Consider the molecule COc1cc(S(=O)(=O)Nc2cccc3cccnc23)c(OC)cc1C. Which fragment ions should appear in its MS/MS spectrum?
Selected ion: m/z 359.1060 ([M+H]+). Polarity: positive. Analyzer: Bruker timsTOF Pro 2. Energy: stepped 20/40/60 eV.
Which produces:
| m/z | rel. int. |
|---|---|
| 91.055 | 5 |
| 117.058 | 11 |
| 123.081 | 3 |
| 143.061 | 7 |
| 144.069 | 100 |
| 151.076 | 3 |
| 152.084 | 3 |
| 207.023 | 8 |
| 215.038 | 2 |
| 295.145 | 2 |
| 359.106 | 26 |
Ion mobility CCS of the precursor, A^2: 179.2
